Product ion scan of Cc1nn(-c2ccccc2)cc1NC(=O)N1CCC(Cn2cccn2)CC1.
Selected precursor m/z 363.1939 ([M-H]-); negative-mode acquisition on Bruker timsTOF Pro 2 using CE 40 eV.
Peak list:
(67.0308, 4)  (102.0352, 3)  (129.0457, 5)  (137.1084, 5)  (157.0408, 100)  (198.0667, 16)  (363.1935, 7)
CCS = 200.8
